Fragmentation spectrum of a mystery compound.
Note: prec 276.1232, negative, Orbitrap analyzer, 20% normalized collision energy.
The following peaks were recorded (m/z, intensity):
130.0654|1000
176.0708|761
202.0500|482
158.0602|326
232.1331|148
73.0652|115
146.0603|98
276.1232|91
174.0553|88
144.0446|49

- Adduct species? [M-H]-
- Best-fit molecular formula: C15H19NO4
- Any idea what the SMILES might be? CC(C)(C)OC(=O)N1c2ccccc2CCC1C(=O)O
